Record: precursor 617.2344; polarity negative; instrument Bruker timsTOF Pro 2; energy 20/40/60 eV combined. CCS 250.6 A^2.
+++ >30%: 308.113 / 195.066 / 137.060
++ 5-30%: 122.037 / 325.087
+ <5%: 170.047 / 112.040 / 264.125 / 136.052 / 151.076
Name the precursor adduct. [2M-H]-. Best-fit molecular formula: C15H19NO6. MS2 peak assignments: 308.113 C15H18NO6-, 170.047 C7H8NO4-, 137.060 C8H9O2-, 122.037 C7H6O2-. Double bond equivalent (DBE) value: 7. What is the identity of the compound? 4-[2-(2-methoxy-4-methylphenoxy)acetyl]morpholine-3-carboxylic acid. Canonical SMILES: COc1cc(C)ccc1OCC(=O)N1CCOCC1C(=O)O.
